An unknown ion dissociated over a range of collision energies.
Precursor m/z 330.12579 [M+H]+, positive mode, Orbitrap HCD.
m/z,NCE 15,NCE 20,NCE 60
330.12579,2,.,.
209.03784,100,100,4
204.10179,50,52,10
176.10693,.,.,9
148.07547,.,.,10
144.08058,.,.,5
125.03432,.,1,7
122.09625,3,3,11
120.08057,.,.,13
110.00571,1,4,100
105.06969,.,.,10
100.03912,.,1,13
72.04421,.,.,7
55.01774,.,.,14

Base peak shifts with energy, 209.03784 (C9H9N2O2S+) first, then 110.00571 (C5H4NS+) at the top of the ramp.
{"formula": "C17H19N3O2S", "smiles": "Cc1ccc(NC(=O)CCC(=O)NN=Cc2cccs2)cc1C"}
